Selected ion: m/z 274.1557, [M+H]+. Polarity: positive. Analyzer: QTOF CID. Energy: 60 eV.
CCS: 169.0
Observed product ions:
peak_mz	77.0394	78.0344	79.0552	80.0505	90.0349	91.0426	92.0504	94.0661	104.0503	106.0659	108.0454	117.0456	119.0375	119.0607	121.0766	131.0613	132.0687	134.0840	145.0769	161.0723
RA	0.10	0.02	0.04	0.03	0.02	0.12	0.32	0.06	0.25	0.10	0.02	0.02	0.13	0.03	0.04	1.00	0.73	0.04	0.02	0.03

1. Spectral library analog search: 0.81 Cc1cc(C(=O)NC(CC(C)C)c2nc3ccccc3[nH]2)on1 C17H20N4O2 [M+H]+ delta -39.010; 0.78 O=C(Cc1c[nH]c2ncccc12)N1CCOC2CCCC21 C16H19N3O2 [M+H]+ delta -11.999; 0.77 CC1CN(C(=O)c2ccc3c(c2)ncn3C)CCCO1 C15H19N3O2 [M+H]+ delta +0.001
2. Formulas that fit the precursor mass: C15H19N3O2 (+2.6 ppm), C10H20ClN7 (+5.7 ppm), C9H21F2N3O4 (-5.8 ppm), C12H23N3O2S (-9.8 ppm); 13 CHNOPSFCl formulas within 10 ppm
3. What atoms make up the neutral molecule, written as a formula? C15H19N3O2
4. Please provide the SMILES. Cc1ncc2ccc(C(=O)N(C)CC(O)C3CC3)cn12
